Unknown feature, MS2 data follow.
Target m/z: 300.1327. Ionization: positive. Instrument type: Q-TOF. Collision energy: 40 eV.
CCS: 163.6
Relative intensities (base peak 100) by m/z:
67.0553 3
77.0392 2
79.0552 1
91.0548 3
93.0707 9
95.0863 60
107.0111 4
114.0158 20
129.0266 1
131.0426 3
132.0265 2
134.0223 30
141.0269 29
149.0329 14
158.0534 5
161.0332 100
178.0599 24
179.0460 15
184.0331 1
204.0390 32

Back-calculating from [M+H]+, 300.1327 - 1.0073 yields a neutral mass of 299.1254 Da.
Accurate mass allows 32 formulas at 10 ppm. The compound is C14H16F3N3O (+2.9 ppm, 7 rings plus double bonds).
Interpreting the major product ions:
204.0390 C7H5F3N3O+, loss of C7H12
178.0599 C6H7F3N3+, loss of C8H10O
161.0332 C6H4F3N2+, loss of C8H13NO
149.0329 C5H4F3N2+, loss of C9H13NO
95.0863 C7H11+, loss of C7H6F3N3O
91.0548 C7H7+, loss of C7H10F3N3O
The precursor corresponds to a C14H16F3N3O species with structure O=C(NCc1nccc(C(F)(F)F)n1)C(C1CC1)C1CC1.
